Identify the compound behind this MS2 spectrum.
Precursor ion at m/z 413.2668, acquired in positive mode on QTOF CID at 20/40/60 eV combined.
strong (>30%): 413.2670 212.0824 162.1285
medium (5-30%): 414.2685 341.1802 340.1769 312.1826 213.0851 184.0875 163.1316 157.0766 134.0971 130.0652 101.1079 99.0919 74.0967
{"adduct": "[M+H]+", "neutral_mass": "412.2587", "formula": "C22H32N6O2", "rdbe": "10", "smiles": "C1CN(C(=O)Cn2cc(NC(=O)C(c3ccccc3)N(CC)CC)cn2)CCN1C"}
